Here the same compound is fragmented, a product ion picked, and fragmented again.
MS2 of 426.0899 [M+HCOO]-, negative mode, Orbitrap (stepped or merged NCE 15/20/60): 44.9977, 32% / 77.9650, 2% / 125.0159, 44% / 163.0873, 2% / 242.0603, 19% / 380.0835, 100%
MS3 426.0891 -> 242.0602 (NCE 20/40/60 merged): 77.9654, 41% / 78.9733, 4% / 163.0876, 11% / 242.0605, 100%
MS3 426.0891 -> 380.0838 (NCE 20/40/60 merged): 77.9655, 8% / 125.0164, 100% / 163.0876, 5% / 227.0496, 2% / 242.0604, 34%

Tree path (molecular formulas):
C18H21ClN3O5S- -(C9H9ClO2)-> C9H12N3O3S-
C18H21ClN3O5S- -(CH2O2)-> C17H19ClN3O3S-
{"formula": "C17H20ClN3O3S", "smiles": "CN1CCCn2cc(S(=O)(=O)NCCc3ccc(Cl)cc3)cc2C1=O", "name": "N-[2-(4-CHLOROPHENYL)ETHYL]-2-METHYL-1-OXO-1H,2H,3H,4H,5H-PYRROLO[1,2-A][1,4]DIAZEPINE-8-SULFONAMIDE"}
